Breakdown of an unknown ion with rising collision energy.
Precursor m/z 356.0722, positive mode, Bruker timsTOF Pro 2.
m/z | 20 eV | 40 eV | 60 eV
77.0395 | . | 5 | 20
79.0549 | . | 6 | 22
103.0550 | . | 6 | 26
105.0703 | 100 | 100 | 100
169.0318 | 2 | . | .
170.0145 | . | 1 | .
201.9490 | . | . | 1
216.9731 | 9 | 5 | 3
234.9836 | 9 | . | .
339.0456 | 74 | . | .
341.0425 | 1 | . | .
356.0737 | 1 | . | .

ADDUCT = [M+NH4]+
FRAGMENTS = 339.0456 C16H16ClO4S+, 105.0703 C8H9+, 103.0550 C8H7+, 79.0549 C6H7+, 77.0395 C6H5+
FORMULA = C16H15ClO4S
SMILES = c12cc(Cl)c(S(=O)(=O)CCc3ccccc3)cc1OCCO2
